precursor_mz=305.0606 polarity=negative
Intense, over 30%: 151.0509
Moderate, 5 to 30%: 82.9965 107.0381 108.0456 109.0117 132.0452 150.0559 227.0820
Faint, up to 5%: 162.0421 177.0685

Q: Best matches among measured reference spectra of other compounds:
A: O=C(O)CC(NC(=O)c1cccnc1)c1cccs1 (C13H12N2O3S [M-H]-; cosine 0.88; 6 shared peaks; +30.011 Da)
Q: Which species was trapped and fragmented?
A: [M-H]-
Q: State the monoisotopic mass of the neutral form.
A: 306.0674
Q: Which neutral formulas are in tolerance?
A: C14H14N2O4S (+1.5 ppm), C9H9F3N6O3 (-3.1 ppm), C9H15ClN6O2S (+4.3 ppm); 71 CHNOPSFCl formulas within 10 ppm
Q: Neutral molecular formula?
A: C14H14N2O4S
Q: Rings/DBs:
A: 9
Q: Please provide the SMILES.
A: Cn1cc(C(=O)NC(CC(=O)O)c2cccs2)ccc1=O
Q: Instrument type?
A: Bruker timsTOF Pro 2
Q: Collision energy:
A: 40 eV
Q: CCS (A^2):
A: 173.2
